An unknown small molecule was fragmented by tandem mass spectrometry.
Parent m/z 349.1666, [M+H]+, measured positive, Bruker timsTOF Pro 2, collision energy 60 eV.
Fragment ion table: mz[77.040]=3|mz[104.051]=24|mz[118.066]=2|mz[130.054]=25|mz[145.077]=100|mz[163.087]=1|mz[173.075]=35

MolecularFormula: C20H20N4O2
What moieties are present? amide, lactam, benzene ring, imidazole
Deduced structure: c12ccc(C(=O)Nc3ccccc3N3CCCC3=O)cc1nc(C)n2C
Common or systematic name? 1,2-dimethyl-N-[2-(2-oxopyrrolidin-1-yl)phenyl]-1H-1,3-benzodiazole-5-carboxamide
